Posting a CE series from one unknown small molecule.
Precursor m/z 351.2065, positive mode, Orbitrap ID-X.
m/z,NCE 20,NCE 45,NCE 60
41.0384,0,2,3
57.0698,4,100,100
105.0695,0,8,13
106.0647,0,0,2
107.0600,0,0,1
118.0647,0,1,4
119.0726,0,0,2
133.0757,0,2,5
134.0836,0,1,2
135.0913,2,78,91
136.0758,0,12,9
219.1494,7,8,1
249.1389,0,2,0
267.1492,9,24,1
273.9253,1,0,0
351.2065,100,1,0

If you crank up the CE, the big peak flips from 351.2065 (C22H27N2O2+) to 57.0698 (C4H9+).
Question: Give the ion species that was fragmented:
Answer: [M+H]+
Question: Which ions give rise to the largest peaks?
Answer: 267.1492 C17H19N2O+; 136.0758 C8H10NO+; 135.0913 C8H11N2+; 105.0695 C8H9+; 57.0698 C4H9+
Question: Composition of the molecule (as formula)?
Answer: C22H26N2O2
Question: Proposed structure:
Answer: Cc1cccc(CC(=O)Nc2ccc3c(c2)N(C(=O)C(C)(C)C)CC3)c1
